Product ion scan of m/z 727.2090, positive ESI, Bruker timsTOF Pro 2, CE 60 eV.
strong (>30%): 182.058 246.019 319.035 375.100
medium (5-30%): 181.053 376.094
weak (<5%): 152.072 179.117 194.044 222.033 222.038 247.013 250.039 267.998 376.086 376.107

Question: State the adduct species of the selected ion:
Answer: [2M+Na]+
Question: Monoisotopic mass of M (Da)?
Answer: 352.1093
Question: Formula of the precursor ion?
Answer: C32H40N4NaO10S2+
Question: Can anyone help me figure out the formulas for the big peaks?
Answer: 246.019 C10H9NNaO3S+; 182.058 C10H9NNaO+
Question: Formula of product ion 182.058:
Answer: C10H9NNaO+
Question: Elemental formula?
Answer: C16H20N2O5S
Question: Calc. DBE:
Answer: 8
Question: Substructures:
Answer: carboxylic acid, methoxy, sulfonamide, benzene ring, pyridine
Question: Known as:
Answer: 2-[N-(butan-2-yl)-5-methoxyquinoline-8-sulfonamido]acetic acid
Question: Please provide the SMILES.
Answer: CCC(C)N(CC(=O)O)S(=O)(=O)c1ccc(OC)c2cccnc12
